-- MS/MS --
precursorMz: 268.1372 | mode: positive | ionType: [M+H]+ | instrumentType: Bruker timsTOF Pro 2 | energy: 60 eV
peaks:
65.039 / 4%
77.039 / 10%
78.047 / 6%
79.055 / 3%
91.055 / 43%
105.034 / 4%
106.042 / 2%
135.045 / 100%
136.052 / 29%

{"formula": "C14H21NO2S", "diagnostic_ions": "91.055 = benzyl/tropylium; 77.039 = phenyl", "groups": "methoxy, secondary amine, thioether, benzene ring", "smiles": "COc1cccc(CNC2CCSCC2)c1OC"}
